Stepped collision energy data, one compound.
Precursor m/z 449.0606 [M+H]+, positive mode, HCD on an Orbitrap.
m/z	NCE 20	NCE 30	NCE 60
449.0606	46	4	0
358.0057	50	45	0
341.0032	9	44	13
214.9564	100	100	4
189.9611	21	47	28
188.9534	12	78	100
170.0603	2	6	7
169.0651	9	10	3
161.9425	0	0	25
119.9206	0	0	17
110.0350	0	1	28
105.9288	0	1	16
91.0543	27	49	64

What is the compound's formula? C22H17BrN4O2. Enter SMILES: O=c1[nH]ncc(NN=Cc2c(OCc3ccccc3)ccc3ccccc23)c1Br.
